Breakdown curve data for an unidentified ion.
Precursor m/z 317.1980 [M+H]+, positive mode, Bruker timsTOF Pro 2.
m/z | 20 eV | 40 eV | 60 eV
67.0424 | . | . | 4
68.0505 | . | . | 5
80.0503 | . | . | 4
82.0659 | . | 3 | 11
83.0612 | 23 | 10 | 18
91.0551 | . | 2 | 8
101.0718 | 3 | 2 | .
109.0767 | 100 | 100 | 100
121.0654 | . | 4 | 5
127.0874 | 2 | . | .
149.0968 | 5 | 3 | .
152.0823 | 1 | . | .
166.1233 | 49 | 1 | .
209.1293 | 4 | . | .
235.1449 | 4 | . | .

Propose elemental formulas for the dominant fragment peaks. 166.1233 C10H16NO+; 109.0767 C6H9N2+; 83.0612 C4H7N2+. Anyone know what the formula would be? C17H24N4O2. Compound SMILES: N(C(=O)NC(C)c1cnn(C)c1)C(C)COc1ccc(C)cc1. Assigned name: 3-[1-(1-methyl-1H-pyrazol-4-yl)ethyl]-1-[1-(4-methylphenoxy)propan-2-yl]urea.
